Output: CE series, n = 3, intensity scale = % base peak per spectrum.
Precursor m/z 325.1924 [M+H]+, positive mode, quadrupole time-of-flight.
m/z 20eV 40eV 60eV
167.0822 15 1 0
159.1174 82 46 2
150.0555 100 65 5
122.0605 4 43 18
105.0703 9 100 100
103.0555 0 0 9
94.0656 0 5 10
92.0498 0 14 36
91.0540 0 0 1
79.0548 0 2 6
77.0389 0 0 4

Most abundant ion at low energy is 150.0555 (C8H8NO2+); at high energy it is 105.0703 (C8H9+).
{"fragments": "167.0822 C8H11N2O2+, 159.1174 C12H15+, 150.0555 C8H8NO2+, 122.0605 C7H8NO+, 105.0703 C8H9+, 94.0656 C6H8N+, 92.0498 C6H6N+", "formula": "C20H24N2O2", "smiles": "Cc1cccc(C2(NC(=O)Cn3cccc(C)c3=O)CCCC2)c1"}
